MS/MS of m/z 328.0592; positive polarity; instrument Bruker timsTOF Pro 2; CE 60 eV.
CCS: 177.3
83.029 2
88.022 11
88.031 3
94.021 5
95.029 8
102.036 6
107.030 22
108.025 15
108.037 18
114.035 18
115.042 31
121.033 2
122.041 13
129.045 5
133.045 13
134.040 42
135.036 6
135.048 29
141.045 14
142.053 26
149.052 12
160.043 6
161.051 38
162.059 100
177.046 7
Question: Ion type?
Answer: [M+H]+
Question: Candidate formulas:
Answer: C13H14FN3O2S2 (+2.4 ppm), C13H14NO7P (+3.5 ppm), C20H9NO4 (-3.8 ppm); 87 CHNOPSFCl formulas within 10 ppm
Question: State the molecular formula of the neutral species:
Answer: C13H14FN3O2S2
Question: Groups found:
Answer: sulfonamide, thioether, benzene ring, pyrazole, aryl fluoride
Question: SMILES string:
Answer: O=S(=O)(c1ccc(-n2cccn2)c(F)c1)N1CCSCC1
